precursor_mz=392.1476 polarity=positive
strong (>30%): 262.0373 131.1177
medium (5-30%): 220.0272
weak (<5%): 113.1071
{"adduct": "[M+H]+", "neutral_mass": "391.1411", "formula": "C18H22ClN5O3", "precursor_ion": "C18H23ClN5O3+", "fragments": "262.0373 C12H9ClN3O2+, 220.0272 C10H7ClN3O+, 131.1177 C6H15N2O+", "name": "N-[2-(2-chlorophenyl)-4-[4-(2-hydroxyethyl)piperazine-1-carbonyl]pyrazol-3-yl]acetamide", "smiles": "Clc1ccccc1-n1ncc(C(=O)N2CCN(CCO)CC2)c1NC(C)=O", "instrument": "Orbitrap ID-X", "collision_energy": "NCE 30%"}
